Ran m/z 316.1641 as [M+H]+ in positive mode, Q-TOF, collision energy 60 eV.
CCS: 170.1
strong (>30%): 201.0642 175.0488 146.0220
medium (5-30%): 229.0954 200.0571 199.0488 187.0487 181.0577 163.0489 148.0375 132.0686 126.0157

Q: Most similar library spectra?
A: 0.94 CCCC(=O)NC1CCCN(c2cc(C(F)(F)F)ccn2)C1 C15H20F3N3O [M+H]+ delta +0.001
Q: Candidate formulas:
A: C15H20F3N3O (+3.1 ppm), C8H23FN7O3P (-5.0 ppm), C14H28ClF2NS (-9.8 ppm); 32 CHNOPSFCl formulas within 10 ppm
Q: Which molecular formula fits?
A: C15H20F3N3O
Q: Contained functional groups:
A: amide; pyridine; piperidine; trifluoromethyl
Q: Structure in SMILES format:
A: CC(C)C(=O)NC1CCCN(c2cc(C(F)(F)F)ccn2)C1
